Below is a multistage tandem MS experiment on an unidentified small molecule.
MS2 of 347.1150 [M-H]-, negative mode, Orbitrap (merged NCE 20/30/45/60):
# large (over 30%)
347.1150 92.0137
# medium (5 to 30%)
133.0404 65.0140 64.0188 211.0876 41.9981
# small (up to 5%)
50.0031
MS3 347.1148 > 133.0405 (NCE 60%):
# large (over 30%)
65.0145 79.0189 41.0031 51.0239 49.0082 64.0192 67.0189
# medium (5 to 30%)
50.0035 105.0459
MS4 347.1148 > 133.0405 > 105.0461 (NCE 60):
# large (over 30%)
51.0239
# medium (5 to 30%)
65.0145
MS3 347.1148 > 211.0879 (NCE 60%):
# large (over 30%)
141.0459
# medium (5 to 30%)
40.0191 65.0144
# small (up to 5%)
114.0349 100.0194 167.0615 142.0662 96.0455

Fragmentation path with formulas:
C19H15N4O3- -(C12H10N2O2)-> C7H5N2O- -(CO)-> C6H5N2-
What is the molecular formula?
C19H16N4O3
In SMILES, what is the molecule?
Cc1nc(-c2cccc(NC(=O)c3cc(-c4ccco4)[nH]n3)c2)oc1C
